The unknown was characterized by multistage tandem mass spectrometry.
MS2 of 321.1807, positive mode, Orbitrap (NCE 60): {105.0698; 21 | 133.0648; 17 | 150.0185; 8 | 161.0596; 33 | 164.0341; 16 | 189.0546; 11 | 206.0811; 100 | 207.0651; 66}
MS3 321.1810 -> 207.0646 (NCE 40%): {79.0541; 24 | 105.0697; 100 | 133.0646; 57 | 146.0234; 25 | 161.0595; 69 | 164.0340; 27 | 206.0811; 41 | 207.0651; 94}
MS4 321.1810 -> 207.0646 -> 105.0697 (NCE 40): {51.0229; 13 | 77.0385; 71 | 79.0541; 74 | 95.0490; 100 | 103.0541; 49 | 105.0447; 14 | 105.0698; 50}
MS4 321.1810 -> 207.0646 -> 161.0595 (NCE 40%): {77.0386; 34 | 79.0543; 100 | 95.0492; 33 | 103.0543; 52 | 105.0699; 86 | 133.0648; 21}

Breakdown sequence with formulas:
C17H25N2O4+ -(C6H14N2)-> C11H11O4+ -(C3H2O4)-> C8H9+
C17H25N2O4+ -(C6H14N2)-> C11H11O4+ -(CH2O2)-> C10H9O2+
What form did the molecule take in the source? [M+H]+. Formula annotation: C17H24N2O4. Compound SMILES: CC1CCOCCN1C(=O)c1coc2c1C(=O)NCC(C)(C)C2.
